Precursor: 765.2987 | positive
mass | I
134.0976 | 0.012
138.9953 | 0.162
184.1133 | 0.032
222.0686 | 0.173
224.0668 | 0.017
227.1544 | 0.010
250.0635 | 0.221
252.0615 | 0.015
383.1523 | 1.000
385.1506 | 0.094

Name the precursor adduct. [2M+H]+
Molecular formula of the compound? C22H23ClN2O2
Any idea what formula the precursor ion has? C44H47Cl2N4O4+
Structure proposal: O=C(Nc1ccc2c(c1)CCC2)C1CCN(C(=O)c2ccc(Cl)cc2)CC1
MS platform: Bruker timsTOF Pro 2
Collision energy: stepped 20/40/60 eV
Collision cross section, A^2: 278.6
